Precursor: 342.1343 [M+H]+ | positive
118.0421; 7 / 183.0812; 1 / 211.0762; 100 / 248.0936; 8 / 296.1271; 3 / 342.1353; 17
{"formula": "C19H19NO5", "smiles": "O=C(O)C1CN(C(=O)c2ccc(COc3ccccc3)cc2)CCO1", "instrument": "Bruker timsTOF Pro 2", "collision_energy": "20 eV", "ccs": "261.3"}
